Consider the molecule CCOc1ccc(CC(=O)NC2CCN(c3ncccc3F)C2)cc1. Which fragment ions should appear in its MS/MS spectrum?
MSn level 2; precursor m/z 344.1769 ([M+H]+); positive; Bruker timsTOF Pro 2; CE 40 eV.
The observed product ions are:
n, M/Z, Rel. Int.
1, 77.0391, 3
2, 96.0249, 4
3, 107.0495, 100
4, 113.0512, 3
5, 123.0357, 4
6, 125.0514, 16
7, 135.0807, 48
8, 137.0516, 6
9, 150.0591, 4
10, 154.0780, 5
11, 163.0671, 4
12, 165.0825, 82
13, 182.1092, 22
